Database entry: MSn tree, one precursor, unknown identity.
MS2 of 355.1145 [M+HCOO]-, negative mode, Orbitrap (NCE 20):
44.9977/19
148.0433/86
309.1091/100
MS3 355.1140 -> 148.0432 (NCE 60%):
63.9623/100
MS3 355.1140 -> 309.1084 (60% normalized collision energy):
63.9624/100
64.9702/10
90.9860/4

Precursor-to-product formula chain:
C13H21F2N2O5S- -(C8H11F2NO3)-> C5H10NO2S-
C13H21F2N2O5S- -(CH2O2)-> C12H19F2N2O3S-
1. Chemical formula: C12H20F2N2O3S
2. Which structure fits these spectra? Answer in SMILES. O=C(NC1CCC(F)(F)CC1)N1CCCS(=O)(=O)CC1
